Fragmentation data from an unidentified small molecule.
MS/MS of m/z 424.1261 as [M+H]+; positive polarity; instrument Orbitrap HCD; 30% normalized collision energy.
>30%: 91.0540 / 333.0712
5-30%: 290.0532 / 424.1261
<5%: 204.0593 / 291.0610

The [M+H]+ assignment implies a neutral mass of 424.1261 - 1.0073 = 423.1188 Da.
Mass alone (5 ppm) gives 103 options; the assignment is C21H21N5OS2, error +0.2 ppm, RDBE 14.
Fragment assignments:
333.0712 C14H15N5OS2+, loss of C7H7
290.0532 C12H12N5S2+, loss of C9H10O
91.0540 C7H7+, loss of C14H15N5OS2; benzyl/tropylium
Identification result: 1-{[5-(3-amino-4,6-dimethylthieno[2,3-b]pyridin-2-yl)-4-benzyl-4H-1,2,4-triazol-3-yl]sulfanyl}acetone (C21H21N5OS2) with SMILES CC(=O)CSc1nnc(-c2sc3nc(C)cc(C)c3c2N)n1Cc1ccccc1.
